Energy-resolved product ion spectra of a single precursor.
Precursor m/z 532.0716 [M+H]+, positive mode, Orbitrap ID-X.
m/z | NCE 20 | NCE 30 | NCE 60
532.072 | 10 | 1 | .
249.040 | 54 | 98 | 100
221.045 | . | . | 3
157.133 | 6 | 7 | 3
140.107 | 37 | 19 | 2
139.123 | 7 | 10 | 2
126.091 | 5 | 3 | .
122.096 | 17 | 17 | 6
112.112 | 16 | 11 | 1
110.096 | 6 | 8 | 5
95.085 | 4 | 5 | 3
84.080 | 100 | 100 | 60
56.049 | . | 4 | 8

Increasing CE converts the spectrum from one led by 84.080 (C5H10N+) to one led by 249.040 (C13H6F3NO+).
What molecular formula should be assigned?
C21H21F3IN3O2
Chemotaxonomic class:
Benzoic acids and derivatives
Give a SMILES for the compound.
O=C(c1ccc(F)c(F)c1Nc1ccc(I)cc1F)N1CC(O)(C2CCCCN2)C1
So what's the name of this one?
Cobimetinib
